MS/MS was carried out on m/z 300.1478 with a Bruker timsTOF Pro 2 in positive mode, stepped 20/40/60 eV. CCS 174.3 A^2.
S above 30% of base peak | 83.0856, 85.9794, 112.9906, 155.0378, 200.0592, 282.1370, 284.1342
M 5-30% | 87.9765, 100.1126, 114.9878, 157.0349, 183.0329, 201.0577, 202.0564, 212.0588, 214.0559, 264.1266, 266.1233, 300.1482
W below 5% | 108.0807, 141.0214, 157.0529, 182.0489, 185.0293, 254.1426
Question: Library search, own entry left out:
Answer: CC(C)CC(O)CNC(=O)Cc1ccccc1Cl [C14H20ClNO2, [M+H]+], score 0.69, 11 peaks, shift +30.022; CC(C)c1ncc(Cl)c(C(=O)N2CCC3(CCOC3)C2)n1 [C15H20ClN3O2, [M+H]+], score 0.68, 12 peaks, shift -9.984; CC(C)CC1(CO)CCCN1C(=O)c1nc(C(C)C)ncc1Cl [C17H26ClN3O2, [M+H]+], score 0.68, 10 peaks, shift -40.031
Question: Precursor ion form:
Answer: [M+H]+
Question: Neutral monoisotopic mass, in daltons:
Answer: 299.1401
Question: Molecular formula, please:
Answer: C14H22ClN3O2
Question: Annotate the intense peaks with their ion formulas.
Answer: 282.1370 C14H21ClN3O+; 264.1266 C14H19ClN3+; 212.0588 C9H11ClN3O+; 200.0592 C8H11ClN3O+; 155.0378 C7H8ClN2+; 112.9906 C4H2ClN2+; 100.1126 C6H14N+; 83.0856 C6H11+
Question: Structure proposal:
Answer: CC(C)CC(O)CNC(=O)c1nc(C(C)C)ncc1Cl
